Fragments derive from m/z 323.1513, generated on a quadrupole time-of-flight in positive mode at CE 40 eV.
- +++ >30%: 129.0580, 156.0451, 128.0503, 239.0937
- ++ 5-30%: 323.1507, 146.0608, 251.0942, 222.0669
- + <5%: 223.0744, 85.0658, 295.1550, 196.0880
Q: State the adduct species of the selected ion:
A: [M+H]+
Q: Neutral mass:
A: 322.1430
Q: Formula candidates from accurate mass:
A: C11H23F4N2O2P (+2.2 ppm), C18H18N4O2 (+3.3 ppm), C15H22ClF3N2 (+5.2 ppm), C11H23FN6S2 (+9.5 ppm); 37 CHNOPSFCl formulas within 10 ppm
Q: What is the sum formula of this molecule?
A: C18H18N4O2
Q: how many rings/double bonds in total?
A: 12
Q: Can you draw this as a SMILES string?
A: O=C(Nc1cnn(CC2CCCO2)c1)c1ccnc2ccccc12
